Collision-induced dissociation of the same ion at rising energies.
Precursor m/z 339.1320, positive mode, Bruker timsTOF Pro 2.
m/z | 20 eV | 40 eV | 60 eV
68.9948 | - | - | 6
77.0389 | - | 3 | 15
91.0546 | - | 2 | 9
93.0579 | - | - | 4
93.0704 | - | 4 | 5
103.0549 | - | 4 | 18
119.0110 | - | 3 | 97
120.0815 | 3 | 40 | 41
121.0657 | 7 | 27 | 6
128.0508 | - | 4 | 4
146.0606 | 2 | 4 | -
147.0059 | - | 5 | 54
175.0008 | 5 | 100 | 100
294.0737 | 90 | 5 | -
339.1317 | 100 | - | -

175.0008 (C7H2F3O2+) becomes the base peak at high energy, while 339.1317 (C17H18F3N2O2+) holds that role at low energy.
{"adduct": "[M+H]+", "fragments": "294.0737 C15H11F3NO2+; 175.0008 C7H2F3O2+; 147.0059 C6H2F3O+; 119.0110 C5H2F3+; 77.0389 C6H5+", "formula": "C17H17F3N2O2", "smiles": "CN(C)CCc1ccc(NC(=O)c2cc(F)c(F)c(O)c2F)cc1", "name": "N-{4-[2-(dimethylamino)ethyl]phenyl}-2,4,5-trifluoro-3-hydroxybenzamide"}
